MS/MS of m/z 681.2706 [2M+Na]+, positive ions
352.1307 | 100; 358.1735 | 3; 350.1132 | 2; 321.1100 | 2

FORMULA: C14H23N3O4S
PRECURSOR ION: C28H46N6NaO8S2+
INSTRUMENT: Bruker timsTOF Pro 2
COLLISION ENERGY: 40 eV
CCS: 264.7
